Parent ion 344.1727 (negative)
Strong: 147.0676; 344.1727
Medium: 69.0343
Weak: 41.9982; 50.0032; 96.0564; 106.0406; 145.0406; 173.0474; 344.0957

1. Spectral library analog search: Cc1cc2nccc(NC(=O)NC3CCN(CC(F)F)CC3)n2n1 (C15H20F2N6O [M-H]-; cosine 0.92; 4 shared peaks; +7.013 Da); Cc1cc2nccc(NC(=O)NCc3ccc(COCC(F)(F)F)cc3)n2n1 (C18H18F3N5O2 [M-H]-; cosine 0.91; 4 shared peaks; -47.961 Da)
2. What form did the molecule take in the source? [M-H]-
3. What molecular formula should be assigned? C17H23N5O3
4. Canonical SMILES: Cc1cc2nccc(NC(=O)N3CC(C)OC4(CCOCC4)C3)n2n1
5. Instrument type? Orbitrap ID-X
6. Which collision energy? NCE 20/45/60 merged
